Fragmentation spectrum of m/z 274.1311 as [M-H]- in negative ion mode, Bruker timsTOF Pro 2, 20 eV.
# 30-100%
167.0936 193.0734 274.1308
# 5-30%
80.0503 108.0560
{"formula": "C13H17N5O2", "smiles": "c1n[nH]c(C2CCC(CNC(=O)c3cc[nH]c3C)O2)n1"}
